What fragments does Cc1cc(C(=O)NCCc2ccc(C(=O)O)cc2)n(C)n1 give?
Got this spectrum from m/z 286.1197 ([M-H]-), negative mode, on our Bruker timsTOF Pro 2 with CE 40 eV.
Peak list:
80.038  50%, 91.054  14%, 95.062  28%, 117.035  9%, 123.044  100%, 135.046  7%, 227.106  72%
